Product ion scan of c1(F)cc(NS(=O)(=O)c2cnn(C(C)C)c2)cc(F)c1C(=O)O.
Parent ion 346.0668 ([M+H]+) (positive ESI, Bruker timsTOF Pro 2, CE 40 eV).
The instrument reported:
68.0375  3% = C3H4N2+
69.0453  2% = C3H5N2+
130.9913  40% = C3H3N2O2S+
155.0184  2%
156.0258  100% = C7H4F2NO+
173.0289  10%
217.9725  7% = C7H2F2NO3S+
286.0095  23% = C10H6F2N3O3S+
CCS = 245.3
